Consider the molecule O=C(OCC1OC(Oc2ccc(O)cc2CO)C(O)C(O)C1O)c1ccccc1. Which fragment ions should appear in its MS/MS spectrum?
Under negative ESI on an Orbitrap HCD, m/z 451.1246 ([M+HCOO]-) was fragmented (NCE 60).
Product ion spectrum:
M/Z,intensity %,Annotation
139.0397,7,C7H7O3-
138.0318,100,C7H6O3-
137.0240,14,C7H5O3-
136.0162,8,C7H4O3-
121.0291,10,C7H5O2-
109.0291,4,C6H5O2-
108.0213,5,C6H4O2-
44.9978,11,CHO2-
